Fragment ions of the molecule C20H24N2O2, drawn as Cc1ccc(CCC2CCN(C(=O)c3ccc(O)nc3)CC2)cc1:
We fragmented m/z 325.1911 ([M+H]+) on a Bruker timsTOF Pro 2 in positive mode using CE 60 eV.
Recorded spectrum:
66.0336 <113> [C4H4N+]; 70.0286 <70> [C3H4NO+]; 77.0383 <107> [C6H5+]; 78.0339 <144> [C5H4N+]; 79.0541 <93> [C6H7+]; 94.0289 <683> [C5H4NO+];
95.0129 <77>; 105.0701 <640> [C8H9+]; 106.0292 <107> [C6H4NO+]; 122.0240 <1000> [C6H4NO2+]; 124.0398 <158> [C6H6NO2+]; 131.0857 <70> [C10H11+]
CCS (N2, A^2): 187.6
